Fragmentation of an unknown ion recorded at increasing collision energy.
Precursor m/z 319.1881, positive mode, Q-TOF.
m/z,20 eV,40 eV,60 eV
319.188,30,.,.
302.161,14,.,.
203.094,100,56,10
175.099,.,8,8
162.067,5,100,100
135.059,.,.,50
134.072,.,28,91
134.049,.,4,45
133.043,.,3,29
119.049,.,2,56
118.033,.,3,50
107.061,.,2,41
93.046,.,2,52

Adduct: [M+H]+
Formula: C15H22N6O2
Smiles: Cc1nn(C)c(-n2ccnc2C)c1C(=O)N(CC(N)=O)C(C)C
